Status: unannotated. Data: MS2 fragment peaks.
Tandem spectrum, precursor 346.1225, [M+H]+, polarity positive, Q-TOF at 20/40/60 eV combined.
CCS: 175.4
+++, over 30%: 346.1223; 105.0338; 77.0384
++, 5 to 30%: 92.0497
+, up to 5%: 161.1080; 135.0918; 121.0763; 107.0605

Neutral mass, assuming [M+H]+: 346.1225 - 1.0073 = 345.1152 Da.
Mass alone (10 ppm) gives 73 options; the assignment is C17H19N3O3S, error +1.5 ppm, RDBE 10.
Fragments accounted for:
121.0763 C7H9N2+, loss of C10H11NO3S
107.0605 C6H7N2+, loss of C11H13NO3S
105.0338 C7H5O+, loss of C10H15N3O2S; benzoyl
92.0497 C6H6N+, loss of C11H14N2O3S
77.0384 C6H5+, loss of C11H15N3O3S; phenyl
We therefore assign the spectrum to c1cccc(C(=O)N2CC(S(=O)(=O)N(C)Cc3cccnc3)C2)c1, a compound of formula C17H19N3O3S.
